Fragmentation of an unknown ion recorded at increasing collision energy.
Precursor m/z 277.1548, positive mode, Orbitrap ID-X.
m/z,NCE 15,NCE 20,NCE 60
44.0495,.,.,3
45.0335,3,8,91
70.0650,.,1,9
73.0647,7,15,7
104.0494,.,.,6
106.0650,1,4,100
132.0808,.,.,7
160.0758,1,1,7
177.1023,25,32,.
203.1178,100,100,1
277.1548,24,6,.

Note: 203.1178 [C12H15N2O+] is the top peak at low CE, replaced by 106.0650 [C7H8N+] once the energy is high.
{"adduct": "[M+H]+", "fragments": "203.1178 C12H15N2O+, 177.1023 C10H13N2O+, 106.0650 C7H8N+, 73.0647 C4H9O+, 45.0335 C2H5O+", "formula": "C15H20N2O3", "smiles": "CCOC(C)C(=O)NC1CCN(c2ccccc2)C1=O"}
